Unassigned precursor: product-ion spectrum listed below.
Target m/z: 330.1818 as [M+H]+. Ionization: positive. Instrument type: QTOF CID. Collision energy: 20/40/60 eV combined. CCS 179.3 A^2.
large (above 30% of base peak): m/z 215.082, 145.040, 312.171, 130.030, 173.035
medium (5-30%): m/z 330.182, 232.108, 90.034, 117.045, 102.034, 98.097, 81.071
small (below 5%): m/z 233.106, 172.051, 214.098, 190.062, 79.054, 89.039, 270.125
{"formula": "C18H23N3O3", "smiles": "CC(C)n1nc(C(=O)NC2CCCCC2O)c2ccccc2c1=O"}
